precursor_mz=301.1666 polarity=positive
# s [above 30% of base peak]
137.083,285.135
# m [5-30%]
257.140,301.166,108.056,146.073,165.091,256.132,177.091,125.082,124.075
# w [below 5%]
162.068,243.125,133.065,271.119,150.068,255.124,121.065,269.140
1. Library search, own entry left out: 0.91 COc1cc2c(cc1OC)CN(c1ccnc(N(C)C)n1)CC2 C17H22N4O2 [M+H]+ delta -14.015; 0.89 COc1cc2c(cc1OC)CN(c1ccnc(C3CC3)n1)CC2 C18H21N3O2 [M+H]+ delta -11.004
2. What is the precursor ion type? [M+H]+
3. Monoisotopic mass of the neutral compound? 300.1586
4. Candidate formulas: C16H20N4O2 (+2.3 ppm), C11H21ClN8 (+5.2 ppm), C9H17FN10O (+7.5 ppm), C13H24N4O2S (-8.9 ppm); 25 CHNOPSFCl formulas within 10 ppm
5. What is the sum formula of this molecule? C16H20N4O2
6. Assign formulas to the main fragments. 285.135 C15H17N4O2+, 257.140 C14H17N4O+, 137.083 C6H9N4+
7. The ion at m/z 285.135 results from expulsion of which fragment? CH4
8. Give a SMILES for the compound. c1(OC)cc2c(cc1OC)CN(c1cc(C)nc(N)n1)CC2
9. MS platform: Bruker timsTOF Pro 2
10. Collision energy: 40 eV
11. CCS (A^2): 177.8
